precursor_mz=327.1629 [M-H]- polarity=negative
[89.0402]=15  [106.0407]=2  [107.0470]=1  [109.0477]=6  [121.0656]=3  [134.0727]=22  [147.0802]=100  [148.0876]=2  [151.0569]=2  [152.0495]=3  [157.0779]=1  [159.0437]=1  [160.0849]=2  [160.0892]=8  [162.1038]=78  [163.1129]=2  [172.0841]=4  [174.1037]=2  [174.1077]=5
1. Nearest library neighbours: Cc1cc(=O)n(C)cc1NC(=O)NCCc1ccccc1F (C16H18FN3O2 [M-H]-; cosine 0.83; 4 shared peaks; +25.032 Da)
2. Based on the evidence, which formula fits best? C18H21FN4O
3. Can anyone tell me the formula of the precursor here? C18H20FN4O-
4. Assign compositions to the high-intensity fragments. 162.1038 C9H12N3-; 134.0727 C7H8N3-; 109.0477 C7H6F-; 89.0402 C7H5-
5. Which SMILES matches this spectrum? Cc1ccc(C(=O)N2CCC(c3n[nH]c(C4CC4)n3)CC2)cc1F
6. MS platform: Bruker timsTOF Pro 2
7. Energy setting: 60 eV
8. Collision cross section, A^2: 189.4
